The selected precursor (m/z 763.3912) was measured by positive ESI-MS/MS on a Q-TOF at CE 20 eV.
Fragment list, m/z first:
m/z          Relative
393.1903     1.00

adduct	[2M+Na]+
neutral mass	370.2005
formula	C20H26N4O3
fragments	393.1903 C20H26N4NaO3+
